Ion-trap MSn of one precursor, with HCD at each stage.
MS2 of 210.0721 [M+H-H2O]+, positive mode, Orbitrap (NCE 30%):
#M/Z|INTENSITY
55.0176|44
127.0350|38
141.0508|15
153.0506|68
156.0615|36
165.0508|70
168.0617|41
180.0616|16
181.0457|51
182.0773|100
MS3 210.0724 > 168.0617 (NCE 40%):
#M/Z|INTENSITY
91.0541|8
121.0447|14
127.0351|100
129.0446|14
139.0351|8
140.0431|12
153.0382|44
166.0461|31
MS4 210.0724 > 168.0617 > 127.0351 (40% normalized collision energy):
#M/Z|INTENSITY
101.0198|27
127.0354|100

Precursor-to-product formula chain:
C11H10F2NO+ -(C2H2O)-> C9H8F2N+ -(C2H3N)-> C7H5F2+
Formula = C11H11F2NO2
Smiles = O=C(O)C1CNCC1c1ccc(F)cc1F
Name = (3S,4R)-4-(2,4-DIFLUOROPHENYL)PYRROLIDINE-3-CARBOXYLIC ACID
